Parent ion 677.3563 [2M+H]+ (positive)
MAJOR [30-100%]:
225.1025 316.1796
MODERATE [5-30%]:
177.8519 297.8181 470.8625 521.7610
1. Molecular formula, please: C19H22N4O2
2. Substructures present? amide, urea, benzene ring, pyridine
3. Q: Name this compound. 3-acetamido-N-{1-[4-(pyridin-4-yl)phenyl]ethyl}azetidine-1-carboxamide
4. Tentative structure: C1C(NC(C)=O)CN1C(=O)NC(C)c1ccc(-c2ccncc2)cc1
5. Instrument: Bruker timsTOF Pro 2
6. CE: 60 eV
7. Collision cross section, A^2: 257.0
